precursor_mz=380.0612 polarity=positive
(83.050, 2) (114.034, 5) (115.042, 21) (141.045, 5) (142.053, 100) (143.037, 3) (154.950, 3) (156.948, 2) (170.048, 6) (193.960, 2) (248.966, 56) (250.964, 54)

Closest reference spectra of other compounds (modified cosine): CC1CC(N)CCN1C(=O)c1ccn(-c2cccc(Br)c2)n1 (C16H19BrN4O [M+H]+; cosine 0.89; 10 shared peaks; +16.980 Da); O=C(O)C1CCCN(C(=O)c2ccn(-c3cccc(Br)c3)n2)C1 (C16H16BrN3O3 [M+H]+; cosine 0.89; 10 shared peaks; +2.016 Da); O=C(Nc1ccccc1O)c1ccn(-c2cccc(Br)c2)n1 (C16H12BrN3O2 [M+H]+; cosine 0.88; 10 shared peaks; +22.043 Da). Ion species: [M+H]+. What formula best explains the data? C16H18BrN3O3. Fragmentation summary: 248.966 C10H6BrN2O+, 170.048 C10H6N2O+, 142.053 C9H6N2+. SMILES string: CCC(CNC(=O)c1ccn(-c2ccc(Br)cc2)n1)C(=O)OC. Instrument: Bruker timsTOF Pro 2. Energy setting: 60 eV. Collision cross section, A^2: 185.3.
